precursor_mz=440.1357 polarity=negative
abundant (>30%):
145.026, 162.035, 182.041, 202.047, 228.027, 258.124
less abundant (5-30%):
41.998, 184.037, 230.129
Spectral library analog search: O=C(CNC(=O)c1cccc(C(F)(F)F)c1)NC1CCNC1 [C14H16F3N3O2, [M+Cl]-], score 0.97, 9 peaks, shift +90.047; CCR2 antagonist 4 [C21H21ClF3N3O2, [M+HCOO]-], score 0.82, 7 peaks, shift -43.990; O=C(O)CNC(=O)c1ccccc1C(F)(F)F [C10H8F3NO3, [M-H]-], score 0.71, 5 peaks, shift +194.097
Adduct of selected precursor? [M+Cl]-
Monoisotopic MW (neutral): 405.1664
Candidate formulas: C21H22F3N3O2 (-0.3 ppm), C26H25ClFN (+0.8 ppm), C11H29ClN7O5P (+1.6 ppm), C18H24ClN7O2 (-4.2 ppm), C13H30Cl2FN7S (+4.6 ppm); 60 CHNOPSFCl formulas within 5 ppm
Neutral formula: C21H22F3N3O2
Assigned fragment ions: 230.129 C13H16N3O-; 184.037 C9H5F3N-; 41.998 CNO-
Product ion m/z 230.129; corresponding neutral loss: C8H6ClF3O
What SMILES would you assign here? O=C(CNC(=O)c1cccc(C(F)(F)F)c1)NC1CCN(Cc2ccccc2)C1
MS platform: Orbitrap ID-X
Which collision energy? 60% (normalized)
